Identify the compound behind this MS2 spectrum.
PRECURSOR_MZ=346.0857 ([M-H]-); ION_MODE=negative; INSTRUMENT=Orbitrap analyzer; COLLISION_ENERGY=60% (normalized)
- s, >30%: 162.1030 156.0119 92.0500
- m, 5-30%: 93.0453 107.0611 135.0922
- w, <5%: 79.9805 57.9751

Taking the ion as [M-H]-, the neutral mass is 346.0857 + 1.0073 = 347.0930 Da.
5 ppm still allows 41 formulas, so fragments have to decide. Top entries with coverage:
C10H18N7O3PS +0.1 ppm, 100%
C11H18ClN7O2S -0.4 ppm, 100%
C11H17F4N3O3S +0.9 ppm, 100%
C16H17N3O4S -2.9 ppm, 100%
C14H16F3N3O2S +4.2 ppm, 100%
Tie-break: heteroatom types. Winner C16H17N3O4S (-2.9 ppm, RDBE 10); runner-up C10H18N7O3PS needs more element kinds.
Identify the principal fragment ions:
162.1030 C9H12N3-, loss of C7H4O4S
156.0119 C6H6NO2S-, loss of C10H10N2O2
107.0611 C6H7N2-, loss of C10H9NO4S
93.0453 C5H5N2-, loss of C11H11NO4S
92.0500 C6H6N-, loss of C10H10N2O4S
Interpreted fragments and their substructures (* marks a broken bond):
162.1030 *NC1CCc2nc(C)ncc2C1
156.0119 *NS(=O)(=O)c1cccc(*)c1
93.0453 *c1cnc(C)nc1*
These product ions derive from Cc1ncc2c(n1)CCC(NS(=O)(=O)c1cccc(C(=O)O)c1)C2, molecular formula C16H17N3O4S.
